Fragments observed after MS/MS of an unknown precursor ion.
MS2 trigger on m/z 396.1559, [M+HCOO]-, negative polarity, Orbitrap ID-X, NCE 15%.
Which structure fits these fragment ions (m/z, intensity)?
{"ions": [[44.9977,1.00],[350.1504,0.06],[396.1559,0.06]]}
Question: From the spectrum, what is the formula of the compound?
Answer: C20H21N3O3
Question: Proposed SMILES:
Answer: Cn1c(=O)oc2ccc(CNC(=O)NCC3CC3c3ccccc3)cc21
